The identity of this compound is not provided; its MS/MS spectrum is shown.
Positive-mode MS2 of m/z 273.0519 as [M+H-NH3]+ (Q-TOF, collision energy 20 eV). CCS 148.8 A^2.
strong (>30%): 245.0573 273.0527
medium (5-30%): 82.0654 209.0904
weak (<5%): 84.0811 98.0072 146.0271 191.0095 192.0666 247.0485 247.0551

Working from [M+H-NH3]+: M = 273.0519 + 16.0193 = 289.0712 Da.
At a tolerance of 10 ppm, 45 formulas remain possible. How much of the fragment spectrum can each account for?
C10H12FN3O6 +0.6 ppm, 86%
C7H17Cl2N5O3 +1.1 ppm, 86%
C8H14F3N3O3S +1.3 ppm, 97%
C11H13F2N3O2S +5.3 ppm, 91%
The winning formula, C8H14F3N3O3S, shows a +1.3 ppm deviation and RDBE 2.
Consistent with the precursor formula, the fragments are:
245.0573 C7H12F3N2O2S+, loss of carbon monoxide (CO)
209.0904 C8H12F3N2O+, loss of sulfur dioxide (O2S)
146.0271 C5H8NO2S+, loss of C3H4F3NO
84.0811 C5H10N+, loss of C3H2F3NO3S; tetrahydropyridinium (piperidine type)
82.0654 C5H8N+, loss of C3H4F3NO3S
Substructure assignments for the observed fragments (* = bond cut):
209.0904 *N1CCC(C(=O)NCC(F)(F)F)CC1
146.0271 *C1CCN(S(*)(=O)=O)CC1
84.0811 *C1CCN(*)CC1
82.0654 *C1CCN(*)CC1
Identified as NS(=O)(=O)N1CCC(C(=O)NCC(F)(F)F)CC1 (molecular formula C8H14F3N3O3S).
